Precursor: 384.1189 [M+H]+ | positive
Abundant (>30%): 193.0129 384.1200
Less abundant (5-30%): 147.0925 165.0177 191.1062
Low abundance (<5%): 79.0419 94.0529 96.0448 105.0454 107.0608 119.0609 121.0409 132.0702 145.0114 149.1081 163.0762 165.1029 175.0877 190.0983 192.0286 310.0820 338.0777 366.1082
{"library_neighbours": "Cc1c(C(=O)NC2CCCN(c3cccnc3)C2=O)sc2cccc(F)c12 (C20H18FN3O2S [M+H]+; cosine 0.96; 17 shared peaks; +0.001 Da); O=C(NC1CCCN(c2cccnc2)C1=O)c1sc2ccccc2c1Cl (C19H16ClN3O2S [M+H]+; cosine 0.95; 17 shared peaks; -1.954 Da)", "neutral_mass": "383.1104", "formula": "C20H18FN3O2S", "precursor_ion": "C20H19FN3O2S+", "fragments": "338.0777 C18H13FN3OS+, 193.0129 C10H6FOS+, 165.0177 C9H6FS+, 119.0609 C7H7N2+", "smiles": "Cc1c(C(=O)NC2CCCN(c3cccnc3)C2=O)sc2ccc(F)cc12", "instrument": "Bruker timsTOF Pro 2", "collision_energy": "stepped 20/40/60 eV", "ccs": "196.4"}
